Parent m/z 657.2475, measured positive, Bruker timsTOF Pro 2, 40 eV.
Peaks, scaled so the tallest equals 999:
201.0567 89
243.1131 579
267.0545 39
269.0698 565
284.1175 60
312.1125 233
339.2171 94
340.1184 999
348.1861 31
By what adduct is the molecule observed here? [2M+Na]+. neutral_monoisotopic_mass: 317.1288. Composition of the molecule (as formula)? C15H16FN5O2. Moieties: amide; lactam; benzene ring; aryl fluoride. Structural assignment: CN(C)C(=O)c1cn(C2CCN(c3ccccc3F)C2=O)nn1. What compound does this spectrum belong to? 1-[1-(2-fluorophenyl)-2-oxopyrrolidin-3-yl]-N,N-dimethyl-1H-1,2,3-triazole-4-carboxamide.
